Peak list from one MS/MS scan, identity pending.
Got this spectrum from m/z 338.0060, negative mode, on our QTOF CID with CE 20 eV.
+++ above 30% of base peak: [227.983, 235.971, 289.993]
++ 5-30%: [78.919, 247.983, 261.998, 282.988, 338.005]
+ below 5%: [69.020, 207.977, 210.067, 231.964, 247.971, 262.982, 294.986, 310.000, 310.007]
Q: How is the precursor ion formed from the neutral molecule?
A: [M-H]-
Q: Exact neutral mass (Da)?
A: 339.0131
Q: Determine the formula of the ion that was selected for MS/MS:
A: C12H10BrFN5O-
Q: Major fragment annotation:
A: 235.971 C10H7BrNO-, 227.983 C9H8BrFN-, 78.919 Br-
Q: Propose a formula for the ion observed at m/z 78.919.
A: Br-
Q: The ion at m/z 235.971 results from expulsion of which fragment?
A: C2H3FN4
Q: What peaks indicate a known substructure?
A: 78.919 = bromide
Q: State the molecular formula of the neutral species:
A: C12H11BrFN5O
Q: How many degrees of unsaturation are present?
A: 9
Q: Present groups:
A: amide; benzene ring; aryl fluoride; aryl bromide
Q: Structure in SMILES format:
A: O=C(Cn1cnnn1)N1CCc2cc(Br)cc(F)c2C1
Q: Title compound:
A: 1-(6-bromo-8-fluoro-1,2,3,4-tetrahydroisoquinolin-2-yl)-2-(1H-1,2,3,4-tetrazol-1-yl)ethan-1-one
